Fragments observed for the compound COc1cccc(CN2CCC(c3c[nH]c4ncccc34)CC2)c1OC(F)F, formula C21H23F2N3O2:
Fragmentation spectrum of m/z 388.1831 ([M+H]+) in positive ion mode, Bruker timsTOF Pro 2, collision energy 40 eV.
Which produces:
#1 91.055   381 [C7H7+]
#2 105.034   74 [C7H5O+]
#3 109.045   469 [C7H6F+]
#4 111.061   187 [C7H8F+]
#5 137.060   348 [C8H9O2+]
#6 139.056   265 [C8H8FO+]
#7 145.076   111 [C9H9N2+]
#8 183.092   364 [C12H11N2+]
#9 187.057   999 [C9H9F2O2+]
#10 212.119   175
#11 270.130   126 [C14H18F2NO2+]
#12 388.183   76 [C21H24F2N3O2+]
CCS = 192.4
